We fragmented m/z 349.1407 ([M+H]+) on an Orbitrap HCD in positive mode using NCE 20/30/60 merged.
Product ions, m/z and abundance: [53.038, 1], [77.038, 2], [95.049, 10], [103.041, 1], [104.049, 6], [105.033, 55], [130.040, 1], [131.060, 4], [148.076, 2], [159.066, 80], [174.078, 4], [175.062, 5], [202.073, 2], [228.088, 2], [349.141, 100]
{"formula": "C18H16N6O2", "smiles": "CC(NC(=O)c1ccccc1)c1nc(-c2ccc3c(c2)nnn3C)no1"}
